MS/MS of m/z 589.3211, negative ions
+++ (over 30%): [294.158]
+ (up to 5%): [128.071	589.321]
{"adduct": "[2M-H]-", "neutral_mass": "295.1644", "formula": "C13H21N5O3", "precursor_ion": "C26H41N10O6-", "groups": "carboxylic acid; urea", "smiles": "CCc1nncn1CCNC(=O)NC1CCC(C(=O)O)C1", "instrument": "Bruker timsTOF Pro 2", "collision_energy": "20 eV", "ccs": "238.5"}
